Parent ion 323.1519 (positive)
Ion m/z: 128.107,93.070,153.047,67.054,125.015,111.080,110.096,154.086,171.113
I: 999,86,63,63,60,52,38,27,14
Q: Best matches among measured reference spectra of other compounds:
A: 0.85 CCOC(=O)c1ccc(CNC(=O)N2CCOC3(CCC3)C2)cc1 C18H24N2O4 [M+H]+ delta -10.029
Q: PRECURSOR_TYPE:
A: [M+H]+
Q: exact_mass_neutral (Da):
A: 322.1448
Q: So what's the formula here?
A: C17H23ClN2O2
Q: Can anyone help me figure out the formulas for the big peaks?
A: 153.047 C9H10Cl+, 128.107 C7H14NO+, 125.015 C7H6Cl+, 93.070 C7H9+, 67.054 C5H7+
Q: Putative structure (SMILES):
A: CCC(NC(=O)N1C2CCC1C(CO)C2)c1ccc(Cl)cc1
Q: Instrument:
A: Orbitrap ID-X
Q: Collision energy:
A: NCE 30%
